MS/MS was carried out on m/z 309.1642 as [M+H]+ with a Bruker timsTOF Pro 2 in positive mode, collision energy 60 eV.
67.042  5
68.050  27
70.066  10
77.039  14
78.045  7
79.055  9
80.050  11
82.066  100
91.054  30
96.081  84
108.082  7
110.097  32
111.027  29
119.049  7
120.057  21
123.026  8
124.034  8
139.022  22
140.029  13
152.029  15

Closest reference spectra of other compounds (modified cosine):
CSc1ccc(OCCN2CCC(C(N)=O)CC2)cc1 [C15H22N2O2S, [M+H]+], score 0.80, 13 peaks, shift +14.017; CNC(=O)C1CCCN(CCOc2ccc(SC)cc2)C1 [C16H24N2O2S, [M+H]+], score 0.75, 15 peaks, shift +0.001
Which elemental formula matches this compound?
C16H24N2O2S
Main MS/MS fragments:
139.022 C7H7OS+; 120.057 C8H8O+; 111.027 C6H7S+; 110.097 C7H12N+; 96.081 C6H10N+; 91.054 C7H7+; 82.066 C5H8N+; 68.050 C4H6N+
Annotated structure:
CSc1ccc(OCCN2CCC(NC(C)=O)CC2)cc1
